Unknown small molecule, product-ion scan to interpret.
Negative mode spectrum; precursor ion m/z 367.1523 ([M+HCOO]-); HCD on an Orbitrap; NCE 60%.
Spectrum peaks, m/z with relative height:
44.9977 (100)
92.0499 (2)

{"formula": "C17H18N6O", "smiles": "O=C(NCCc1ccncc1)NCc1cn(-c2ccccc2)nn1"}
